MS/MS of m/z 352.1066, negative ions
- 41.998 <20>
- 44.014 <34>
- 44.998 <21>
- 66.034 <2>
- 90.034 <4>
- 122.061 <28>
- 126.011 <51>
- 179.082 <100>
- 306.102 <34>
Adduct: [M+HCOO]-
Neutral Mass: 307.1088
Formula: C15H18ClN3O2
Precursor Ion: C16H19ClN3O4-
Fragments: 306.102 C15H17ClN3O2-; 179.082 C9H11N2O2-; 126.011 C6H5ClN-; 122.061 C7H8NO-; 44.014 CH2NO-
Neutral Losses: CH2O2 (formic acid from the adduct) to 306.102
Diagnostic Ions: 41.998 = cyanate
Rdbe: 8
Smiles: Cn1cccc1C(O)CCNC(=O)Nc1ccccc1Cl
Instrument: Orbitrap ID-X
Collision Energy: NCE 15/20/60 merged
